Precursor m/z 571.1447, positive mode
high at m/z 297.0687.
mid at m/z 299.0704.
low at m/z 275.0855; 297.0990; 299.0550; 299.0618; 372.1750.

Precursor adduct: [2M+Na]+. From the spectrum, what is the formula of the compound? C14H14N2O2S. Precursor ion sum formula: C28H28N4NaO4S2+. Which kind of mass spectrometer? Bruker timsTOF Pro 2. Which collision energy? stepped 20/40/60 eV. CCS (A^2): 241.3.
